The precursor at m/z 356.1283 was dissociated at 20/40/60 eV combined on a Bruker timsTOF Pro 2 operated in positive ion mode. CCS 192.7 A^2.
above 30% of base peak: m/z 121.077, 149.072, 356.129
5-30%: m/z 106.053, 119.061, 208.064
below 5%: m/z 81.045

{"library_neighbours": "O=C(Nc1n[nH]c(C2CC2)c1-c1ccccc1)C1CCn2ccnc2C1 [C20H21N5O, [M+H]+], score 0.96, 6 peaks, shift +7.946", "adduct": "[M+H]+", "formula": "C18H18ClN5O", "fragments": "208.064 C10H11ClN3+; 149.072 C8H9N2O+; 121.077 C7H9N2+; 119.061 C7H7N2+; 106.053 C6H6N2+", "smiles": "C(=O)(Nc1n[nH]c(C)c1-c1ccc(Cl)cc1)C1CCn2ccnc2C1"}
